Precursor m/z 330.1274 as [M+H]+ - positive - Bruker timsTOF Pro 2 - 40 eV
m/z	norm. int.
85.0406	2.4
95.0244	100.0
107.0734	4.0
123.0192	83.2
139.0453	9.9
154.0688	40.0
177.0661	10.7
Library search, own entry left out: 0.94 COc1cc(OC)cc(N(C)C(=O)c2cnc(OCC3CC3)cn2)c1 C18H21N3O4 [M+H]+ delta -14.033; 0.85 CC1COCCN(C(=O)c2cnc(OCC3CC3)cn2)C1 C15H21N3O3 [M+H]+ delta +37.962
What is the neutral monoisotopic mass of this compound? 329.1198
Best-fit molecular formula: C17H19N3O2S
For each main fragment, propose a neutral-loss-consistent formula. 177.0661 C9H9N2O2+; 154.0688 C8H12NS+; 139.0453 C7H9NS+; 123.0192 C5H3N2O2+; 95.0244 C4H3N2O+
What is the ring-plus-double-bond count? 10
Which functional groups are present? amide; thioether; benzene ring
Compound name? 5-(cyclopropylmethoxy)-N-methyl-N-[3-(methylsulfanyl)phenyl]pyrazine-2-carboxamide
Propose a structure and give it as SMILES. CSc1cccc(N(C)C(=O)c2cnc(OCC3CC3)cn2)c1
